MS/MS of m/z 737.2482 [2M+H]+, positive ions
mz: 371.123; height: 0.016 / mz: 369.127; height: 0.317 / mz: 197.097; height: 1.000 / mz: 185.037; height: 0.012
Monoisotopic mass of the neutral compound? 368.1195
Which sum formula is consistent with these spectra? C20H20N2O3S
Canonical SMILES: COc1ccc(-c2ccccc2)cc1CNc1ccc(S(N)(=O)=O)cc1
Best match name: 4-[({4-methoxy-[1,1'-biphenyl]-3-yl}methyl)amino]benzene-1-sulfonamide
MS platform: Bruker timsTOF Pro 2
Which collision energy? 20 eV
Collision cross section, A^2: 262.8
